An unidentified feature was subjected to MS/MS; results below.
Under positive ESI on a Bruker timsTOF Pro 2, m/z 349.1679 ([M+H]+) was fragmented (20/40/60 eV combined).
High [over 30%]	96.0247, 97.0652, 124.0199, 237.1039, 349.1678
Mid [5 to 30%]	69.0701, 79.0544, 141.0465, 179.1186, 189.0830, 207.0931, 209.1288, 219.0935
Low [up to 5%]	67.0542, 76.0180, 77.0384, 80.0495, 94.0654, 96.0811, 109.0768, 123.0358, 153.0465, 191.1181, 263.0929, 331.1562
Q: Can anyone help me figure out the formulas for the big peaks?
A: 237.1039 C12H14FN2O2+, 219.0935 C12H12FN2O+, 207.0931 C11H12FN2O+, 141.0465 C6H6FN2O+, 124.0199 C6H3FNO+, 97.0652 C6H9O+, 96.0247 C5H3FN+, 79.0544 C6H7+
Q: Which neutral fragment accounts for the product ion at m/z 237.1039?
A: C5H8N2O
Q: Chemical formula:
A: C17H21FN4O3
Q: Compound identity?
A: 5-fluoro-N-[(oxan-4-yl)[3-(propan-2-yl)-1,2,4-oxadiazol-5-yl]methyl]pyridine-2-carboxamide
Q: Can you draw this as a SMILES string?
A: c1(C(NC(=O)c2ccc(F)cn2)C2CCOCC2)nc(C(C)C)no1
